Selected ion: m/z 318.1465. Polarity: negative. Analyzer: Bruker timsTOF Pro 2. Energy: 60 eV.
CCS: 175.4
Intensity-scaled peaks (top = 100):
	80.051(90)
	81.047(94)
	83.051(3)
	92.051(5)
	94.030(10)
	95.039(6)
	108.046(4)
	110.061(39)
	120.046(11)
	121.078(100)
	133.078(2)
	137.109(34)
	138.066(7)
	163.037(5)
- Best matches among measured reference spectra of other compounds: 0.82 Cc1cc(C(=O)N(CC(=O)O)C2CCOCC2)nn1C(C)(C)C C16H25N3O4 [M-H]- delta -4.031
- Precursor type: [M-H]-
- Formula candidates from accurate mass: C16H21N3O4 (+1.8 ppm), C13H22FN3O5 (-1.8 ppm), C17H17N7 (-2.4 ppm); 30 CHNOPSFCl formulas within 10 ppm
- What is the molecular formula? C16H21N3O4
- Formula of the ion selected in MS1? C16H20N3O4-
- Give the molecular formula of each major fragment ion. 138.066 C6H8N3O-; 137.109 C8H13N2-; 121.078 C7H9N2-; 120.046 C7H6NO-; 110.061 C6H8NO-; 94.030 C5H4NO-; 81.047 C4H5N2-; 80.051 C5H6N-
- Compound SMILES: Cc1cc(C(=O)N(C)Cc2ccc(C(=O)O)o2)nn1C(C)(C)C
